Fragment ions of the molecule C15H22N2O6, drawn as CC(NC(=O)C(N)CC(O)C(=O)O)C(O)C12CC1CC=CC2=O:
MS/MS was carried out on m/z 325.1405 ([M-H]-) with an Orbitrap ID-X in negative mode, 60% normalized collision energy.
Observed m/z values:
41.9982 100
71.0248 33
98.0245 85
99.0085 36
107.0500 90
112.0402 41
115.0511 48
119.0500 76
